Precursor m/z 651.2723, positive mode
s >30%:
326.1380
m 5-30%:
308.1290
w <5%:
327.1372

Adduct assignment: [2M+H]+. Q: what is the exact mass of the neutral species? 325.1314. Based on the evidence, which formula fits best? C19H19NO4. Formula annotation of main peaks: 326.1380 C19H20NO4+; 308.1290 C19H18NO3+. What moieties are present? carboxylic acid, amide, benzene ring. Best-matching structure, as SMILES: O=C(O)c1cccc(CCNC(=O)C2COc3ccccc3C2)c1. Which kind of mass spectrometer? Bruker timsTOF Pro 2. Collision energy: 20 eV. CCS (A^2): 242.7.
